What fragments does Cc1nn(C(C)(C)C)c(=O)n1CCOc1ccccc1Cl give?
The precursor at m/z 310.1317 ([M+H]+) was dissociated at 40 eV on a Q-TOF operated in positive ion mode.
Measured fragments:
83.025	7
91.055	38
100.051	100
111.001	12
119.050	10
120.058	18
127.032	13
155.027	42
Ion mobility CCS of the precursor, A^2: 169.9
